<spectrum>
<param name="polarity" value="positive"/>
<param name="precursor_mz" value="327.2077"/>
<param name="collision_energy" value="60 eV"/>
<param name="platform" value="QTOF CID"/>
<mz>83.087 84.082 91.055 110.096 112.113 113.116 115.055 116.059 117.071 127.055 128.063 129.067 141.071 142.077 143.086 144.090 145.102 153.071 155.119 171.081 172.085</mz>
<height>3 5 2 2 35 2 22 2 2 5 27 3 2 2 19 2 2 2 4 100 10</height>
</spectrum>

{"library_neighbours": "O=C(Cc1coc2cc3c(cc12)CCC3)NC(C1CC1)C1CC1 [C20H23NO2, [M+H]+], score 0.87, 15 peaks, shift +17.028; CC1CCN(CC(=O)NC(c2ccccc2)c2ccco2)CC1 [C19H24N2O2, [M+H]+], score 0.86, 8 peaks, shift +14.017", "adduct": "[M+H]+", "neutral_mass": "326.1994", "formula": "C20H26N2O2", "fragments": "171.081 C12H11O+, 128.063 C10H8+, 112.113 C7H14N+", "diagnostic_ions": "84.082 = tetrahydropyridinium (piperidine type)", "smiles": "c1c2c(cc3c(CC(=O)NCC4(C)CCNCC4)coc13)CCC2"}
